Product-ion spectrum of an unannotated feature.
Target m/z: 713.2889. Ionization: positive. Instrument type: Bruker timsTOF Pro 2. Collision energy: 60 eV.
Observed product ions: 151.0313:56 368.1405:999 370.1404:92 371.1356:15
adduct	[2M+Na]+
formula	C18H23N3O2S
smiles	COc1ccc2c(c1)CCCC2CNC(=O)N(C)Cc1cscn1
